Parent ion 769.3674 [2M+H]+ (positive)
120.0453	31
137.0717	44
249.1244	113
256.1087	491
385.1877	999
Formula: C20H24N4O4
Fragments: 256.1087 C14H14N3O2+, 249.1244 C13H17N2O3+, 137.0717 C7H9N2O+, 120.0453 C7H6NO+
Smiles: N(C(=O)c1cc(CCC)n[nH]1)c1ccc(C(=O)N2CCC(C(=O)O)CC2)cc1
Instrument: Bruker timsTOF Pro 2
Collision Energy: 20/40/60 eV combined
Ccs: 288.4
